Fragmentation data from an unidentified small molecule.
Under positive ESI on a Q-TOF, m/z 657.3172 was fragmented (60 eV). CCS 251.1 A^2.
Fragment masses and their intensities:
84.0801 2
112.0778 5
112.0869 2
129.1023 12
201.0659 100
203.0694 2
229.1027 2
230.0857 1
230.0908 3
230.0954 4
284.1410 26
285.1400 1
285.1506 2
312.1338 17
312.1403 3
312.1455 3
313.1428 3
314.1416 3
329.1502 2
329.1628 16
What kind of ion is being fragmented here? [2M+H]+. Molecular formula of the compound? C17H20N4O3. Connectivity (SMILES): COc1cccc(-c2cc(C(=O)N3CCC(C(N)=O)CC3)[nH]n2)c1.
